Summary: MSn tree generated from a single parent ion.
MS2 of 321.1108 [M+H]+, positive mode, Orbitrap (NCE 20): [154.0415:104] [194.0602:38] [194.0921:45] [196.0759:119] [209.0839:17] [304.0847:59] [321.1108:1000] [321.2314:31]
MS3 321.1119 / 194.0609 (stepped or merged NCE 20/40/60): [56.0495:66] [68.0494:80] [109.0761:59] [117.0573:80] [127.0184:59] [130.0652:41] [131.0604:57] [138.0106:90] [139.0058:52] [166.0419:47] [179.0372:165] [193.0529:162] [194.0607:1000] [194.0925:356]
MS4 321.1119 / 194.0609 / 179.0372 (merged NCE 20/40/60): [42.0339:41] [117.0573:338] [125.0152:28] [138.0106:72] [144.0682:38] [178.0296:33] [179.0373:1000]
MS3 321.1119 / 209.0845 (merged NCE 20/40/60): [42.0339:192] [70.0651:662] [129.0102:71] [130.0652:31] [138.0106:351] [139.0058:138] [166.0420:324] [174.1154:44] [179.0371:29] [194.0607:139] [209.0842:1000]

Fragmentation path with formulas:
C15H18ClN4O2+, minus C4H4N2O2 gives C11H14ClN2+
FORMULA	C15H17ClN4O2
SMILES	O=c1cc(CN2CCN(c3ccc(Cl)cc3)CC2)[nH]c(=O)[nH]1
